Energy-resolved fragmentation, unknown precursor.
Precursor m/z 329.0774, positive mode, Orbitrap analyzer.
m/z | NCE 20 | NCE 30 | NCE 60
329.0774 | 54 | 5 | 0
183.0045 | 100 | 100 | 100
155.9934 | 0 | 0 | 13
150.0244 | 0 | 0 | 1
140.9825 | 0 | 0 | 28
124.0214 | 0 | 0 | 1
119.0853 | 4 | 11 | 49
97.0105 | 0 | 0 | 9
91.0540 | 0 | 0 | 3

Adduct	[M+H]+
Fragments	183.0045 C7H7N2S2+; 119.0853 C9H11+
Formula	C17H16N2OS2
Smiles	Cc1ccc(CC(=O)Nc2nc(-c3cccs3)cs2)c(C)c1
